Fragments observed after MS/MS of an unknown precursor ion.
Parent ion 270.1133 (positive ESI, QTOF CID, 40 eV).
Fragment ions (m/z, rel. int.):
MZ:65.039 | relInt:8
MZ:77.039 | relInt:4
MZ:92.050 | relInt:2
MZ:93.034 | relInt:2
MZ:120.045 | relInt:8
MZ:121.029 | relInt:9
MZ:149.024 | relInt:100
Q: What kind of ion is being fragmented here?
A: [M+H]+
Q: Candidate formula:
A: C16H15NO3
Q: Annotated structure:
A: CCN(C(=O)c1cccc2c1OCO2)c1ccccc1
Q: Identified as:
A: N-ethyl-N-phenyl-1,3-dioxaindane-4-carboxamide
